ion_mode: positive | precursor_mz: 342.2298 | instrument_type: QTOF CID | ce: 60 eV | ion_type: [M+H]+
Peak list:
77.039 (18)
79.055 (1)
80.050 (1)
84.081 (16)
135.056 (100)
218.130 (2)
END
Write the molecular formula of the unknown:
C19H27N5O
Precursor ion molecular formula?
C19H28N5O+
What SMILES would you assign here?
CC(C)(C)n1nc(C2CC2)cc1C(=O)N1CCCC(n2cccn2)C1
